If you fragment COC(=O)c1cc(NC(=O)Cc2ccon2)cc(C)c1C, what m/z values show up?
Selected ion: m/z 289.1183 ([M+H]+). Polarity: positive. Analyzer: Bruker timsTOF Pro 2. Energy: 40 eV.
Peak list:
> 30 %	120.0805 [C8H10N+]; 82.0286 [C4H4NO+]; 174.0554 [C10H8NO2+]; 180.1035 [C10H14NO2+]; 146.0593 [C9H8NO+]; 121.0889 [C8H11N+]; 163.0774 [C10H11O2+]
5–30 %	110.0232 [C5H4NO2+]
